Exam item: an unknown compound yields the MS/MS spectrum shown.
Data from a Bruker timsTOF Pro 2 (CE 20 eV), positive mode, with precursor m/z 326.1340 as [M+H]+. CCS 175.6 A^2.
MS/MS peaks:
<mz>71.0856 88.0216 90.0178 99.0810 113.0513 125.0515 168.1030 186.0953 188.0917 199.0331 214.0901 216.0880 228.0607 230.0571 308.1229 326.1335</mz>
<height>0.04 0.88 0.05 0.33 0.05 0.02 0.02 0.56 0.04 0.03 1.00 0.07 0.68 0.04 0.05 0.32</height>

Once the [M+H]+ adduct is accounted for, M = 326.1340 - 1.0073 = 325.1267 Da.
Got 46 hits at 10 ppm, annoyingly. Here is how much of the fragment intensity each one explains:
C12H21F2N3O3S -1.4 ppm, 98%
C15H20FN3O2S +2.1 ppm, 99%
C13H25FNO3PS -2.9 ppm, 98%
C8H17F2N9OS +6.9 ppm, 99%
Both C15H20FN3O2S and C8H17F2N9OS annotate the same product ions, yet the formula is C15H20FN3O2S (+2.1 ppm, RDBE 7).
Subformula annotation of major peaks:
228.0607 C9H11FN3OS+, loss of C6H10O
214.0901 C10H16NO2S+, loss of C5H5FN2
186.0953 C9H16NOS+, loss of C6H5FN2O
99.0810 C6H11O+, loss of C9H10FN3OS
88.0216 C3H6NS+, loss of C12H15FN2O2
Each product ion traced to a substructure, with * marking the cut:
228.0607 *N1CSCC1C(=O)Nc1ccc(F)cn1
214.0901 *C(=O)C1CSCN1C(=O)CC(C)(C)C
186.0953 *C1CSCN1C(=O)CC(C)(C)C
99.0810 *C(=O)CC(C)(C)C
The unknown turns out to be 3-(3,3-dimethylbutanoyl)-N-(5-fluoropyridin-2-yl)-1,3-thiazolidine-4-carboxamide; its formula is C15H20FN3O2S and its SMILES is CC(C)(C)CC(=O)N1CSCC1C(=O)Nc1ccc(F)cn1.
